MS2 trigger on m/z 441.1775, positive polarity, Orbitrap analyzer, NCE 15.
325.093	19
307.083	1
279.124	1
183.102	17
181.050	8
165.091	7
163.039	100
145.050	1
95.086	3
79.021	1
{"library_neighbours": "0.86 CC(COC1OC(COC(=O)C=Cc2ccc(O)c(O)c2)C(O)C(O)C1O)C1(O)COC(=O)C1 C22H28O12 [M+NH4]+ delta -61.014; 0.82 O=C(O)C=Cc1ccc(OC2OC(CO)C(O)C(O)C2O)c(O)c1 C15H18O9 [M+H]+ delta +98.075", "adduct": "[M+H]+", "neutral_mass": "440.1682", "formula": "C21H28O10", "fragments": "325.093 C15H17O8+; 183.102 C10H15O3+; 163.039 C9H7O3+"}
